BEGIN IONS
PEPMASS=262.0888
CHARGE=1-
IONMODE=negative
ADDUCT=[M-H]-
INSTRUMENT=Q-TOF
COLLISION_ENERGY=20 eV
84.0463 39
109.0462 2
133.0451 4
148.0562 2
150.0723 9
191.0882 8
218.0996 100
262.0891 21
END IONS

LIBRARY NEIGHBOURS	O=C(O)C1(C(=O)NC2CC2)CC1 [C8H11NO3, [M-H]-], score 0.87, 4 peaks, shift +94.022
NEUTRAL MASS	263.0958
CANDIDATE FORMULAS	C14H14FNO3 (+1.2 ppm), C7H14FN7OS (-1.4 ppm), C12H16F3NS (+2.0 ppm), C9H14F5NO2 (+6.1 ppm), C12H11F2N5 (-8.3 ppm); 20 CHNOPSFCl formulas within 10 ppm
FORMULA	C14H14FNO3
RDBE	8
SMILES	O=C(O)C1(C(=O)NC2CC2c2cccc(F)c2)CC1
